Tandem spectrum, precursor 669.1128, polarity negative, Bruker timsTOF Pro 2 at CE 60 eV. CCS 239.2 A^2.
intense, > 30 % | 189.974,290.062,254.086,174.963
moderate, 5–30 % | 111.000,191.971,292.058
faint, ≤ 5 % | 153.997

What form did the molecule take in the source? [2M-H]-
Anyone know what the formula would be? C13H18ClNO5S
Assigned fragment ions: 290.062 C12H17ClNO3S-; 254.086 C12H16NO3S-; 189.974 C6H5ClNO2S-; 174.963 C6H4ClO2S-; 153.997 C6H4NO2S-; 111.000 C6H4Cl-
Can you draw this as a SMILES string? CC(C)C(C)(O)CNS(=O)(=O)c1ccc(C(=O)O)c(Cl)c1
